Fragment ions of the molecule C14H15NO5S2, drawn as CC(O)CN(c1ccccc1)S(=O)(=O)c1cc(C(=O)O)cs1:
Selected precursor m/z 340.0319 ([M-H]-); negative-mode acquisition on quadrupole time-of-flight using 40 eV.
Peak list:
92.0537 (25), 106.0670 (24, C7H8N-), 132.0820 (515, C9H10N-), 134.0615 (300, C8H8NO-), 148.0765 (424, C9H10NO-), 150.0929 (999, C9H12NO-)
CCS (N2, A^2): 176.3
